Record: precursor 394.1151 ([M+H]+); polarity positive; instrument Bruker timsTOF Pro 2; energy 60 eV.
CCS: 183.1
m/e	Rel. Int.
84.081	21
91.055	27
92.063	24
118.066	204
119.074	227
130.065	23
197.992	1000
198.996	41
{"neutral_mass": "393.1052", "precursor_ion": "C18H25BrN3O2+", "fragments": "197.992 C8H9BrN+; 119.074 C8H9N+; 118.066 C8H8N+", "formula": "C18H24BrN3O2", "rdbe": "8", "groups": "amide; lactam; secondary amine; benzene ring; pyrrolidine; aryl bromide", "name": "1-(4-bromo-3-methylphenyl)-4-{3-[(methylamino)methyl]pyrrolidine-1-carbonyl}pyrrolidin-2-one", "smiles": "CNCC1CCN(C(=O)C2CC(=O)N(c3ccc(Br)c(C)c3)C2)C1"}
